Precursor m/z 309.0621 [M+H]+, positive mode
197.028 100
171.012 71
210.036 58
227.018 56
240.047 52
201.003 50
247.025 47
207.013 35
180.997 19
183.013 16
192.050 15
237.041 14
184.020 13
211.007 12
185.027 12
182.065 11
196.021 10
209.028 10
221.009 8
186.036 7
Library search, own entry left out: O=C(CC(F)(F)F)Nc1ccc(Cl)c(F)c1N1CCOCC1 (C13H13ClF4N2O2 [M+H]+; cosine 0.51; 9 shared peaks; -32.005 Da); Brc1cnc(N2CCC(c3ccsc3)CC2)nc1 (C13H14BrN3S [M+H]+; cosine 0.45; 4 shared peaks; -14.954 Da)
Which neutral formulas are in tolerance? C12H12ClF3N2O2 (+2.9 ppm), C9H17N4O2PS2 (+5.7 ppm), C6H15Cl2FN6O3 (-6.0 ppm), C9H10F2N4O6 (-6.5 ppm), C13H5FN8O (-7.2 ppm); 70 CHNOPSFCl formulas within 10 ppm
Empirical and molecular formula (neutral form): C12H12ClF3N2O2
Annotate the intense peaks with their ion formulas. 247.025 C10H7ClF3N2+, 240.047 C11H10ClFN2O+, 237.041 C9H9ClF3N2+, 227.018 C10H6ClF2N2+, 211.007 C9H5ClFN2O+, 207.013 C10H5ClFN2+, 197.028 C9H7ClFN2+, 171.012 C7H5ClFN2+
Which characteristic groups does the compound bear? amide; aniline nitrogen; benzene ring; morpholine; aryl fluoride; aryl chloride
SMILES: c1(NC(=O)C(F)F)ccc(Cl)c(F)c1N1CCOCC1
Which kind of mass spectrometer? Bruker timsTOF Pro 2
CE: 40 eV
Collision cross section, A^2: 158.9
